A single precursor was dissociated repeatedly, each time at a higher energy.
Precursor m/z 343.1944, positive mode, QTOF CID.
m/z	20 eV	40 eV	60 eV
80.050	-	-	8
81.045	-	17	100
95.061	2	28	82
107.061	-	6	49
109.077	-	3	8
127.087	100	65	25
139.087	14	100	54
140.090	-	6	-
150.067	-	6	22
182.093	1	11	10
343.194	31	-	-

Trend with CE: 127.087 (C6H11N2O+) dominant early, 81.045 (C4H5N2+) dominant late.
Question: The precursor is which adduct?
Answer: [M+H]+
Question: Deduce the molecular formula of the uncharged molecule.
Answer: C16H24F2N4O2
Question: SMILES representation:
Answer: COCCn1cc(CNC(=O)NC2CCC3(CC2)CC3(F)F)cn1
Question: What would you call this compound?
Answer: 3-{1,1-difluorospiro[2.5]octan-6-yl}-1-{[1-(2-methoxyethyl)-1H-pyrazol-4-yl]methyl}urea
